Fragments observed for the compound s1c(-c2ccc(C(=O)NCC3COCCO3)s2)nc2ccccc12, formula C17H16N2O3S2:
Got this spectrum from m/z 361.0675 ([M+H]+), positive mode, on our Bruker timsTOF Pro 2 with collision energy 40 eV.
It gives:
low (0-5%): 361.0679 [C17H17N2O3S2+]
mid (5-30%): 215.9944 [C11H6NS2+], 218.0103 [C11H8NS2+]
high (30-100%): 243.9891 [C12H6NOS2+]
CCS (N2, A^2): 191.4
